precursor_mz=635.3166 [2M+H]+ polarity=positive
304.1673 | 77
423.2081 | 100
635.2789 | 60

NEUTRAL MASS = 317.1540
FORMULA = C17H20FN3O2
RDBE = 9
INSTRUMENT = Bruker timsTOF Pro 2
COLLISION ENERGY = 20/60 eV combined
CCS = 234.8
